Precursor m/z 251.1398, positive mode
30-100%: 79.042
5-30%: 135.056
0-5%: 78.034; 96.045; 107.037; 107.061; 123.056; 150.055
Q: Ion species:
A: [M+H]+
Q: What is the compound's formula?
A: C13H18N2O3
Q: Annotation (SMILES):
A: CCC(CC)(CNC(=O)c1ccncc1)C(=O)O
Q: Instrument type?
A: Bruker timsTOF Pro 2
Q: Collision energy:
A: 60 eV
Q: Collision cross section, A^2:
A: 164.7
